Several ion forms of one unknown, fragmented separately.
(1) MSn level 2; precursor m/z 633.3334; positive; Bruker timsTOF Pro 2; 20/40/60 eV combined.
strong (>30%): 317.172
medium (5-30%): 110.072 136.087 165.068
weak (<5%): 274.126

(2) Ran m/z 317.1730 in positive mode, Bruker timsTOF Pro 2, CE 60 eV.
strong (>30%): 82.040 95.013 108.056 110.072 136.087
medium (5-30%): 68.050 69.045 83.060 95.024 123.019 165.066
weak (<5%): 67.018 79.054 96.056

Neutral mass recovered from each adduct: 316.1631 from 633.3334 as [2M+H]+, 316.1657 from 317.1730 as [M+H]+.
1. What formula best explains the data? C15H20N6O2
2. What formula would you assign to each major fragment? from the [2M+H]+ precursor, 317.172 C15H21N6O2+, 165.068 C8H9N2O2+, 136.087 C7H10N3+, 110.072 C5H8N3+
3. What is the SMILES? n1(CCC)nc(C(=O)NC(C)c2nnc3n2CCC3)ccc1=O
